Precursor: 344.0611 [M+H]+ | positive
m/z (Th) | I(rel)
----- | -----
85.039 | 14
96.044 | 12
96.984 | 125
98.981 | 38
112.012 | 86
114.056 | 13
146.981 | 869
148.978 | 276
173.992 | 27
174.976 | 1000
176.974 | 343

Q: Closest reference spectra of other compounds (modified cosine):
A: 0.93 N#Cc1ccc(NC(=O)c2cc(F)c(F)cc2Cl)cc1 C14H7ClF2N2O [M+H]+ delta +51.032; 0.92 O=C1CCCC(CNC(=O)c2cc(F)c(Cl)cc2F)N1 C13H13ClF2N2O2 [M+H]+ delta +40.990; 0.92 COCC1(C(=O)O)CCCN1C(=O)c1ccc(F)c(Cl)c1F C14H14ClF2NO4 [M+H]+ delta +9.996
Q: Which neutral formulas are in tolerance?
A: C11H15F2NO7S (+0.3 ppm), C14H12ClF2N3O3 (+0.9 ppm), C15H7F6N3 (-1.7 ppm), C10H13F4N5S2 (-3.0 ppm), C14H15Cl2F4N (+6.0 ppm); 102 CHNOPSFCl formulas within 10 ppm
Q: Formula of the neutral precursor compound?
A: C14H12ClF2N3O3
Q: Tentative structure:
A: Cc1nnc(C2CN(C(=O)c3cc(F)c(Cl)cc3F)CCO2)o1
Q: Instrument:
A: Bruker timsTOF Pro 2
Q: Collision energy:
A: 60 eV
Q: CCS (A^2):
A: 170.5
